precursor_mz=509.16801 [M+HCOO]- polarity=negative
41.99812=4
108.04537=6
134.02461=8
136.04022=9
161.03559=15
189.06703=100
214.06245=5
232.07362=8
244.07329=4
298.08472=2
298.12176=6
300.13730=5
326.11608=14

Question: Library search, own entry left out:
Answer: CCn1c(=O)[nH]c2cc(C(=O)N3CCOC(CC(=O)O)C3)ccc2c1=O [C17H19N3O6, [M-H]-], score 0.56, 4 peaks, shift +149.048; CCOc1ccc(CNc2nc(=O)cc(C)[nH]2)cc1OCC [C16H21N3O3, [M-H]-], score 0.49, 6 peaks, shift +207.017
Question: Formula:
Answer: C24H24N4O6
Question: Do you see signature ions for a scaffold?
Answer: 41.99812 = cyanate
Question: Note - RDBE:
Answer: 15
Question: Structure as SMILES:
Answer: c12cc(NC(=O)C3CCN(C(=O)c4ccc5c(=O)n(CC)c(=O)[nH]c5c4)CC3)ccc1OCO2
Question: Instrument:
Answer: Orbitrap ID-X
Question: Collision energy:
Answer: NCE 60%
